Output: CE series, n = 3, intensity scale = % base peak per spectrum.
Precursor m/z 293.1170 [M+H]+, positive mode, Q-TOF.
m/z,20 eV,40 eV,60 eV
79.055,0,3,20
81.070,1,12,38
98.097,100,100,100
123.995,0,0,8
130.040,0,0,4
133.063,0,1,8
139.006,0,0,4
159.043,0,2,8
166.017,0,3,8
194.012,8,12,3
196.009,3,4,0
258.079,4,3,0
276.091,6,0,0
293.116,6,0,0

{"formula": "C14H17ClN4O", "smiles": "NC1(C(=O)Nc2n[nH]c3c(Cl)cccc23)CCCCC1"}
